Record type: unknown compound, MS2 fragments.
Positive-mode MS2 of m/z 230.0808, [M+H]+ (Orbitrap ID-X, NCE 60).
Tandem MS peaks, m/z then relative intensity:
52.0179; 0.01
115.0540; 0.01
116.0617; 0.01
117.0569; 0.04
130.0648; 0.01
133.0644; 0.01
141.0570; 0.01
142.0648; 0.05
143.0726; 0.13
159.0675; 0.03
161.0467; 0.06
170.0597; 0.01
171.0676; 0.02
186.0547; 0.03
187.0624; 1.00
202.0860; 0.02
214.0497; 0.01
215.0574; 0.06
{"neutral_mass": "229.0739", "precursor_ion": "C13H12NO3+", "fragments": "215.0574 C12H9NO3+, 187.0624 C11H9NO2+, 143.0726 C10H9N+, 142.0648 C10H8N+", "neutral_losses": "CH3 (a methyl radical) to 215.0574", "formula": "C13H11NO3", "rdbe": "9", "groups": "carboxylic acid; methoxy; benzene ring; pyridine", "smiles": "COc1ccc(-c2cncc(C(=O)O)c2)cc1"}
